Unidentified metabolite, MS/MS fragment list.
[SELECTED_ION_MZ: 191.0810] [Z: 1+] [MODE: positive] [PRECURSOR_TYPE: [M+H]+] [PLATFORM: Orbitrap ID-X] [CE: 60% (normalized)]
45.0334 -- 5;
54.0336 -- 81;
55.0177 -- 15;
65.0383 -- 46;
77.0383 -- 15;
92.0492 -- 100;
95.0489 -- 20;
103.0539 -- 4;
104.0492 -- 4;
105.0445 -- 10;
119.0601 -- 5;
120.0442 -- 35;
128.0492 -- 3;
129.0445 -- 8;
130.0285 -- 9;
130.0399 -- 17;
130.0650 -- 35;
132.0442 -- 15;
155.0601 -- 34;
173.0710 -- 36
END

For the [M+H]+ case the neutral comes to 191.0810 - 1.0073 = 190.0737 Da.
Q: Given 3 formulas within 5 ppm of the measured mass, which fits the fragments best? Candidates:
C5H11ClN6 +1.8 ppm, 26%
C10H10N2O2 -2.7 ppm, 90%
C5H10F4N2O +4.2 ppm, 4%
For C10H10N2O2, m/z 173.0710 corresponds to C10H9N2O+; C5H11ClN6 offers no such fragment.
The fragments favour C10H10N2O2 (-2.7 ppm; RDBE 7).
Assign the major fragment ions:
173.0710 C10H9N2O+, loss of water (H2O)
155.0601 C10H7N2+, loss of two waters (H4O2)
130.0285 C8H4NO+, loss of C2H7NO
129.0445 C8H5N2+, loss of C2H6O2
119.0601 C7H7N2+, loss of C3H4O2
77.0383 C6H5+, loss of C4H6N2O2; phenyl
45.0334 C2H5O+, loss of C8H6N2O
Output: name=Chrysogine; formula=C10H10N2O2; smiles=n1c(C(C)O)[nH]c2ccccc2c1=O
